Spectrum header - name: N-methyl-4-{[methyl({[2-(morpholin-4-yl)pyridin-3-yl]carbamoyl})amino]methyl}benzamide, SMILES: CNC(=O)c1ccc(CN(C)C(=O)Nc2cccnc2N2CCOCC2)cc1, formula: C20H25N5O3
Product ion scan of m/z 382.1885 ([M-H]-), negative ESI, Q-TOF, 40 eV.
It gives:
134.062,100.0 = C8H8NO-; 135.020,24.5; 177.104,15.6 = C10H13N2O-; 175.087,9.5 = C10H11N2O-; 118.065,5.3 = C8H8N-; 160.052,4.2 = C8H6N3O-
175.049,3.0 = C9H7N2O2-; 132.057,2.9 = C7H6N3-; 94.029,2.7; 204.078,2.7 = C10H10N3O2-; 120.081,2.3 = C8H10N-
